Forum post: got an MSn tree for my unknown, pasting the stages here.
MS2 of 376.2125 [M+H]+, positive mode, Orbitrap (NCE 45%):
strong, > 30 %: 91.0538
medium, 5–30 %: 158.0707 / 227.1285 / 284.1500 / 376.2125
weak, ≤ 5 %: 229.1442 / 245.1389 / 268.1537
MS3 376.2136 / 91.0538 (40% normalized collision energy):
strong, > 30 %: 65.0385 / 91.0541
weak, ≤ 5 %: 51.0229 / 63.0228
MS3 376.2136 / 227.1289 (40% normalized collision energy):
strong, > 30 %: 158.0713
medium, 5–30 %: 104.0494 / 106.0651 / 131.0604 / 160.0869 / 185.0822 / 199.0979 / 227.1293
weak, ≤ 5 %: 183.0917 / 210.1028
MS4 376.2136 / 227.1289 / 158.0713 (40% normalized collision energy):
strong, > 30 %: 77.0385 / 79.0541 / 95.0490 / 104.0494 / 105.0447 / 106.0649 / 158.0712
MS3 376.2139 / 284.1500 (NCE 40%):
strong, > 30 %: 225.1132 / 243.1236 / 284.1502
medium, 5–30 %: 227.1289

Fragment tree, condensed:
C22H26N5O+, minus C15H19N5O gives C7H7+
C22H26N5O+, minus C9H11NO gives C13H15N4+, minus C4H7N gives C9H8N3+
C22H26N5O+, minus C7H8 gives C15H18N5O+
Which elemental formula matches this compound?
C22H25N5O
Canonical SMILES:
Cc1cc(C)c2c(N3CCCC3)nc(C(=O)N(C)Cc3ccccc3)nc2n1
Which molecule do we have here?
N-BENZYL-N,5,7-TRIMETHYL-4-(PYRROLIDIN-1-YL)PYRIDO[2,3-D]PYRIMIDINE-2-CARBOXAMIDE
